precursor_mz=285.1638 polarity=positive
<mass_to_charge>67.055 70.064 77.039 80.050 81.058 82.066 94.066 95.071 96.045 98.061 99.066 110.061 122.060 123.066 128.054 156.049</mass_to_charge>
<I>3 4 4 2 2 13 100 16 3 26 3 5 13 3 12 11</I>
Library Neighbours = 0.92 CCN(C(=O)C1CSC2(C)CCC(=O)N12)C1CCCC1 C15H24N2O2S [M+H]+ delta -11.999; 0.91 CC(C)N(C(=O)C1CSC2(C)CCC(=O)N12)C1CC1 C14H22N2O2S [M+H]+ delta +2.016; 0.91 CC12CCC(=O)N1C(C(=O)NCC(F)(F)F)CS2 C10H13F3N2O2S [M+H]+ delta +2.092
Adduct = [M+H]+
Formula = C14H24N2O2S
Smiles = N(C(=O)C1CSC2(C)CCC(=O)N12)C(C)(CC)CC
Instrument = Bruker timsTOF Pro 2
Collision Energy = 60 eV
Ccs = 165.6
